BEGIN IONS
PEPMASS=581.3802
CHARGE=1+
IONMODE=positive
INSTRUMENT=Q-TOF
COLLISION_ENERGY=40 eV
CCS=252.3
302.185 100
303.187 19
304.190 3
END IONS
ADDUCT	[2M+Na]+
NEUTRAL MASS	279.1947
FORMULA	C15H25N3O2
